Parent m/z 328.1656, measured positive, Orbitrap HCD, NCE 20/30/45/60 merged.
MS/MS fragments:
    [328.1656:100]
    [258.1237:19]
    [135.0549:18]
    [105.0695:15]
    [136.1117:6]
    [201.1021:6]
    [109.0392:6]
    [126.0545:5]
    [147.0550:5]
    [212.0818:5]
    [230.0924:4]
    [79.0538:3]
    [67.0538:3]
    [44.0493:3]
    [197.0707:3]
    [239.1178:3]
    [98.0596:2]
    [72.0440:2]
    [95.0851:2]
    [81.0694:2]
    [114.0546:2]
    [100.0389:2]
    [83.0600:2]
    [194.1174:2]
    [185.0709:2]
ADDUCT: [M+H]+
NEUTRAL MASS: 327.1583
PRECURSOR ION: C18H22N3O3+
FRAGMENTS: 258.1237 C14H16N3O2+; 201.1021 C12H13N2O+; 136.1117 C9H14N+; 135.0549 C7H7N2O+; 105.0695 C8H9+
FORMULA: C18H21N3O3
RDBE: 10
GROUPS: lactam, aniline nitrogen, benzene ring, piperidine, morpholine, pyrrolidine
SMILES: N1(C)CC2(CC3CCC(C2)N3c2nc3ccccc3o2)OCC1=O
